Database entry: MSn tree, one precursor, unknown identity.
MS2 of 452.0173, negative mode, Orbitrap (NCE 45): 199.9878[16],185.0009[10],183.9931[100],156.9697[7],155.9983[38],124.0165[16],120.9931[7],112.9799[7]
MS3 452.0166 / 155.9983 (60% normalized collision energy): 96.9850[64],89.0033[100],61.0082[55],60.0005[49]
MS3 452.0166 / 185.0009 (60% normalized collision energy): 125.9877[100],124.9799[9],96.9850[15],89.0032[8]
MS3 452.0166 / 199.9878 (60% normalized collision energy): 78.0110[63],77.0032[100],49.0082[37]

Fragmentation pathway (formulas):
C20H13ClF2NO5S-, minus C13H8F2NO3S gives C7H5ClO2-
Adduct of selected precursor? [M-H]-
Which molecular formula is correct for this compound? C20H14ClF2NO5S
What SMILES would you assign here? COC(=O)c1cc(Cl)c(O)c(S(=O)(=O)Nc2cc(-c3ccccc3)c(F)cc2F)c1
